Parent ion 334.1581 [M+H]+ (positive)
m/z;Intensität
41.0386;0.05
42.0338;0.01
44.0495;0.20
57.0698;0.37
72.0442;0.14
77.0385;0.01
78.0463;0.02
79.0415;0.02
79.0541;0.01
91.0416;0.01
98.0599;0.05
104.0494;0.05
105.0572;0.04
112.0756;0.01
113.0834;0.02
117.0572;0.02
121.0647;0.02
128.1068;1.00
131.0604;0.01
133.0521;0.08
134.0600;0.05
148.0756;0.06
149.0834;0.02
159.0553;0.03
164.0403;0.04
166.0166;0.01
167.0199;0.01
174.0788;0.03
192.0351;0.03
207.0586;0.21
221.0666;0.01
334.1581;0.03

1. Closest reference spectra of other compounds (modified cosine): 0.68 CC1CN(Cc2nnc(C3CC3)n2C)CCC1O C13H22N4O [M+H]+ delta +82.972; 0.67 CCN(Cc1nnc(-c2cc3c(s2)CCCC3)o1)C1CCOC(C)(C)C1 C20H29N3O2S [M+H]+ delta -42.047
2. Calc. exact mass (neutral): 333.1511
3. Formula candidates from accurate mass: C17H23N3O2S (-0.8 ppm), C8H25FN7O2PS (-1.2 ppm), C10H26ClFN5O2P (+3.5 ppm), C10H20FN9OS (+3.8 ppm); 23 CHNOPSFCl formulas within 5 ppm
4. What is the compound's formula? C17H23N3O2S
5. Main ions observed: 207.0586 C10H11N2OS+, 164.0403 C8H8N2S+, 128.1068 C7H14NO+, 98.0599 C5H8NO+, 72.0442 C3H6NO+, 57.0698 C4H9+, 44.0495 C2H6N+, 41.0386 C3H5+
6. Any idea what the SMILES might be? N(CCSc1ncc(-c2ccc(OC)cc2)[nH]1)C(=O)C(C)(C)C
7. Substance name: N-(2-((5-(4-methoxyphenyl)-1H-imidazol-2-yl)thio)ethyl)pivalamide
8. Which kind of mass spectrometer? Orbitrap ID-X, MSn scans merged into one pseudo-MS2
9. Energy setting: stepped or merged NCE 20/30/40/60
